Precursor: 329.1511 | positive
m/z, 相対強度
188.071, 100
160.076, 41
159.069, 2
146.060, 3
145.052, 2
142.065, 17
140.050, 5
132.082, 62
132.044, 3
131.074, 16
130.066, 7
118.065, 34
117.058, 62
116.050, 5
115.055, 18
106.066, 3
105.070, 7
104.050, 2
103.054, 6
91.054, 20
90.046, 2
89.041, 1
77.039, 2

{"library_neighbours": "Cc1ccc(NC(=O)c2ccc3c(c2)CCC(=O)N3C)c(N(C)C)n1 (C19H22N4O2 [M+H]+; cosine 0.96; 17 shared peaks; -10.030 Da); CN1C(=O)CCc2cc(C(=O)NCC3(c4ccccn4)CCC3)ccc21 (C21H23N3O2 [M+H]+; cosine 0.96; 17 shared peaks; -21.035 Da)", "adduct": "[M+H]+", "formula": "C18H20N2O4", "precursor_ion": "C18H21N2O4+", "smiles": "CN1C(=O)CCc2cc(C(=O)N3C4CCC3C(C(=O)O)C4)ccc21", "instrument": "Bruker timsTOF Pro 2", "collision_energy": "60 eV"}
